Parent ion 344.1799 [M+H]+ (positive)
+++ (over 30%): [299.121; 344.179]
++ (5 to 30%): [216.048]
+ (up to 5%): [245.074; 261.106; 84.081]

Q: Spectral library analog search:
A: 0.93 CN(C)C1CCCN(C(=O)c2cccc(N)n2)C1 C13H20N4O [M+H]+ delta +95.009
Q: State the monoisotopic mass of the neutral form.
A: 343.1718
Q: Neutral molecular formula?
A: C19H25N3OS
Q: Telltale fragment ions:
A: 84.081 = tetrahydropyridinium (piperidine type)
Q: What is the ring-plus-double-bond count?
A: 9
Q: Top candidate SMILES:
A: Cc1ccc(Cc2nc(C(=O)N3CCCC(N(C)C)C3)cs2)cc1
Q: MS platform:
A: Bruker timsTOF Pro 2
Q: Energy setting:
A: 20 eV
Q: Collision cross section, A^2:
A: 181.1
